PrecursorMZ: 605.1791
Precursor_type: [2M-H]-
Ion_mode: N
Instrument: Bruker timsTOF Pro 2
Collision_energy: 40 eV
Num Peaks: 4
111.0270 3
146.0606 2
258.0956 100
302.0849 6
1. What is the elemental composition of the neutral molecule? C16H17NO3S
2. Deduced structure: Cc1cc(C(=O)Nc2cccc(C(C)C(=O)O)c2)sc1C
3. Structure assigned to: 2-[3-(4,5-dimethylthiophene-2-amido)phenyl]propanoic acid
